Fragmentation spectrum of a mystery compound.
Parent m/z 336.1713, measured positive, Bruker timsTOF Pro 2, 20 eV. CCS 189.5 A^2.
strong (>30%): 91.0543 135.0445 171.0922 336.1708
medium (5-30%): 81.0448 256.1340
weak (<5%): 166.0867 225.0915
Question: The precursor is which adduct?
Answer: [M+H]+
Question: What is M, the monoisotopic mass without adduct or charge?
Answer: 335.1634
Question: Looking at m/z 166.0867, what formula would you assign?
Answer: C9H12NO2+
Question: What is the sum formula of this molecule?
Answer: C20H21N3O2
Question: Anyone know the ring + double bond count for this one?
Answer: 12
Question: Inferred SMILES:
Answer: COc1ccc(C(=O)N(C)Cc2cnn(Cc3ccccc3)c2)cc1
